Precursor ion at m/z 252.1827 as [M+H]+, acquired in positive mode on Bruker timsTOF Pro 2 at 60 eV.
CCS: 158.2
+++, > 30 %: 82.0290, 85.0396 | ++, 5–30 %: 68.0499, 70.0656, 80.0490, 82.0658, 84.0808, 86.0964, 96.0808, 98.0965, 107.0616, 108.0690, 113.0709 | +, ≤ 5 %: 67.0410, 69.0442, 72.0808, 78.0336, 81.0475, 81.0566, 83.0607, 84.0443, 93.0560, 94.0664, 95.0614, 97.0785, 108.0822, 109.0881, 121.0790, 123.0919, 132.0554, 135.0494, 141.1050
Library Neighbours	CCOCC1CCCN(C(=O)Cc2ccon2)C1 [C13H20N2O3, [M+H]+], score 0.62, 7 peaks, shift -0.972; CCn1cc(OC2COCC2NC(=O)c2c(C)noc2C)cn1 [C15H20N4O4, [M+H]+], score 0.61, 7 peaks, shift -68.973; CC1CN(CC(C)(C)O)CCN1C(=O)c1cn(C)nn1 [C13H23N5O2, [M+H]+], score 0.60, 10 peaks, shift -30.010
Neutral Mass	251.1746
Candidate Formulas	C9H22FN5O2 (-1.3 ppm), C12H21N5O (+3.2 ppm), C11H25NO5 (+8.6 ppm); 5 CHNOPSFCl formulas within 10 ppm
Formula	C12H21N5O
Diagnostic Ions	70.0656 = pyrrolinium (proline/pyrrolidine immonium)
Groups	amide; tertiary amine; pyrrolidine
Smiles	CCN(CC)C1CCN(C(=O)c2cnnn2C)C1
